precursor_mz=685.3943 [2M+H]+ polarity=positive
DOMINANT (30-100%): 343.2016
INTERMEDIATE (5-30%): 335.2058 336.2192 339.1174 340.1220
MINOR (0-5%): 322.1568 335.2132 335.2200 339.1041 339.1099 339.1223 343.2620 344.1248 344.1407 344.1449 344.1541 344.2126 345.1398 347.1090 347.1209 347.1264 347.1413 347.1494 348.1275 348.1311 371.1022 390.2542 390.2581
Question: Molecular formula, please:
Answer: C20H26N2O3
Question: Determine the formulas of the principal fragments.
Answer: 343.2016 C20H27N2O3+
Question: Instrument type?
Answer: Bruker timsTOF Pro 2
Question: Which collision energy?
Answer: 20 eV
Question: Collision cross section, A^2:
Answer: 263.4
